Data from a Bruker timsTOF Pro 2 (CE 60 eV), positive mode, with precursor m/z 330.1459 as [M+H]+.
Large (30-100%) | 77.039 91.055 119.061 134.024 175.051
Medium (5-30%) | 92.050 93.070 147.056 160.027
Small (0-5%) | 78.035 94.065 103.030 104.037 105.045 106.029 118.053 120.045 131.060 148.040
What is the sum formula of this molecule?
C17H19N3O4
Can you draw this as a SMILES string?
N(C(=O)c1occc1-c1cnn(C)c1)C1CC2CC(C(=O)O)CC21
